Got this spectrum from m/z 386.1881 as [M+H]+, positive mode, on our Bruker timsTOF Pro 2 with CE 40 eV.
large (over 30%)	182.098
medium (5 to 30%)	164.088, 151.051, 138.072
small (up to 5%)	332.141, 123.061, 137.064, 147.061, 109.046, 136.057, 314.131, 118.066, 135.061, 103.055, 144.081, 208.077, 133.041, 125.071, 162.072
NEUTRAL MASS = 385.1802
PRECURSOR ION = C21H25FN3O3+
FRAGMENTS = 332.141 C17H19FN3O3+; 182.098 C10H13FNO+; 164.088 C10H11FN+; 138.072 C8H9FN+; 123.061 C8H8F+
DIAGNOSTIC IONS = 109.046 = fluorobenzyl
FORMULA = C21H24FN3O3
RDBE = 11
GROUPS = urea; benzene ring; pyridine; morpholine; aryl fluoride
SMILES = O=C(NCc1ccnc(OCC2CC2)c1)N1CCOC(c2ccccc2F)C1
